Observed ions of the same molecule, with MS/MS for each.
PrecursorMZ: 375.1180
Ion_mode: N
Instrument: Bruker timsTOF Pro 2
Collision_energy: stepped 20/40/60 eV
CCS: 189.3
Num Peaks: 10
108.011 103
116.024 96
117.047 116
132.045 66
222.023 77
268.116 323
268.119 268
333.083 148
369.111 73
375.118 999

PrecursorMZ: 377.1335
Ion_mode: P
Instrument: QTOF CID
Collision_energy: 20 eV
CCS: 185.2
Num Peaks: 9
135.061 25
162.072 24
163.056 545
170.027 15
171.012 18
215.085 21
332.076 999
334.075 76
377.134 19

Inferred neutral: 376.1253 from 375.1180 as [M-H]-, 376.1262 from 377.1335 as [M+H]+
1. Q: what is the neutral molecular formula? C19H21FN2O3S
2. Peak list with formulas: from the [M+H]+ precursor, 332.076 C17H15FNO3S+, 163.056 C10H8FO+
3. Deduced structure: CN(C)S(=O)(=O)c1ccccc1CNC(=O)C1CC1c1ccccc1F
